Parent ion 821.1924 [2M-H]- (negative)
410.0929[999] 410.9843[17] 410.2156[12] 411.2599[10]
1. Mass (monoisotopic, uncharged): 411.1001
2. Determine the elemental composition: C19H17N5O4S
3. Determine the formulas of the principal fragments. 410.0929 C19H16N5O4S-
4. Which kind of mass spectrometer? Bruker timsTOF Pro 2
5. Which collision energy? 20 eV
6. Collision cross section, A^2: 262.3
